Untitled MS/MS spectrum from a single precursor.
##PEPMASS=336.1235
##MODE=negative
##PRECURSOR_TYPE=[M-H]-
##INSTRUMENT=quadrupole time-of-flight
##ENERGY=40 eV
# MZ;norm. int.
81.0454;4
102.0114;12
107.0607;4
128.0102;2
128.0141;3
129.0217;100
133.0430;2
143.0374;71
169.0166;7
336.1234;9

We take [M-H]-, so the intact neutral weighs 336.1235 + 1.0073 = 337.1308 Da.
56 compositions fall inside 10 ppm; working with C15H20ClN5O2 (+0.7 ppm; RDBE 8).
Identify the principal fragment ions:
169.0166 C7H6ClN2O-, loss of C8H13N3O
143.0374 C6H8ClN2-, loss of C9H11N3O2
129.0217 C5H6ClN2-, loss of C10H13N3O2
107.0607 C6H7N2-, loss of C9H12ClN3O2
81.0454 C4H5N2-, loss of C11H14ClN3O2
Substructure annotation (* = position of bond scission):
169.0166 *C(=O)Cn1nc(C)c(Cl)c1C
143.0374 *Cn1nc(C)c(Cl)c1C
129.0217 *n1nc(C)c(Cl)c1C
107.0607 *Cn1nc(C)c(*)c1C
Everything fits Cc1nn(CC(=O)NC2CCOC2c2ccnn2C)c(C)c1Cl, a C15H20ClN5O2 molecule.
